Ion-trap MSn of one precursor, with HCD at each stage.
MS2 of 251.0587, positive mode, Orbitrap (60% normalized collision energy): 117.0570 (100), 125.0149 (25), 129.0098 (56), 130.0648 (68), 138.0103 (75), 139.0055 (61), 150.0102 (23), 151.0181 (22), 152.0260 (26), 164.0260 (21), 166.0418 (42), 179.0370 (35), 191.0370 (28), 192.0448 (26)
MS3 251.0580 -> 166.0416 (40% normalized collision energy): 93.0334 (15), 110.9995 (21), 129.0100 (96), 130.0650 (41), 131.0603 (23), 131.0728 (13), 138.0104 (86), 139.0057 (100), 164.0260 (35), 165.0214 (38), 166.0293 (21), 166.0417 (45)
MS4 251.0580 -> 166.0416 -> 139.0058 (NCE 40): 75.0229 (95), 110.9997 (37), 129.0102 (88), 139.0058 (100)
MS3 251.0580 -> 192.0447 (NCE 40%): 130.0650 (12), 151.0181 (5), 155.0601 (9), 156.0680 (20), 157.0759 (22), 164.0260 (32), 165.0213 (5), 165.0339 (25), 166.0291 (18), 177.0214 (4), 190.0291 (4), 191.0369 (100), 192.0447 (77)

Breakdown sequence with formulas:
C12H12ClN2O2+ -(C2H3O2)-> C10H9ClN2+
Adduct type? [M+H]+. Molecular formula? C12H11ClN2O2. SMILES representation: OC(=O)c1cnn(-c2ccc(Cl)cc2)c1CC.
